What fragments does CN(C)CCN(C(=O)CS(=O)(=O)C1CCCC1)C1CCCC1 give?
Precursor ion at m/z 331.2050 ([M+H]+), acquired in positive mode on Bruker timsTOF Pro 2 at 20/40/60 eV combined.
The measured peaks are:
	(331.2058;100) <C16H31N2O3S+>
	(86.0603;93)
	(286.1478;62) <C14H24NO3S+>
	(218.0853;37) <C9H16NO3S+>
	(157.1707;29) <C9H21N2+>
	(85.0525;19)
	(150.0227;10)
	(72.0811;9) <C4H10N+>
	(112.1127;7) <C7H14N+>
	(154.1232;7) <C9H16NO+>
	(288.1453;4)
	(153.1157;4) <C9H15NO+>
	(220.0829;3)
	(69.0703;3) <C5H9+>
	(112.0763;2) <C6H10NO+>
	(100.0399;2)
Collision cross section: 176.5
